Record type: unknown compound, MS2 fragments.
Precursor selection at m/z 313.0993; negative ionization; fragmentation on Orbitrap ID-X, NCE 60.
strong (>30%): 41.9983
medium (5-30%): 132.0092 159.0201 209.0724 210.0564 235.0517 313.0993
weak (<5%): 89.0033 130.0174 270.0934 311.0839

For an [M-H]- ion, the uncharged species has mass 313.0993 + 1.0073 = 314.1066 Da.
Got 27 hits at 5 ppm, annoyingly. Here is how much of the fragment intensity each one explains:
C17H15FN2O3 -0.3 ppm, 100%
C11H16FN6O2P +3.0 ppm, 100%
C20H14N2O2 +3.3 ppm, 100%
Parsimony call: C20H14N2O2 (+3.3 ppm, RDBE 15) beats C17H15FN2O3, which covers the fragments equally but needs more heteroatom kinds.
Interpretation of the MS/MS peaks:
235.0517 C14H7N2O2-, loss of benzene (C6H6)
209.0724 C13H9N2O-, loss of a benzoyl unit (C7H4O)
159.0201 C8H3N2O2-, loss of C12H10
41.9983 CNO-, loss of C19H13NO; cyanate
For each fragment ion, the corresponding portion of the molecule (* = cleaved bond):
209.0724 *Nc1ccc2nc(-c3ccccc3)oc2c1
159.0201 *C(=O)Nc1ccc2nc(*)oc2c1
Output: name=N-(2-phenyl-1,3-benzoxazol-6-yl)benzamide; formula=C20H14N2O2; smiles=O=C(Nc1ccc2nc(-c3ccccc3)oc2c1)c1ccccc1
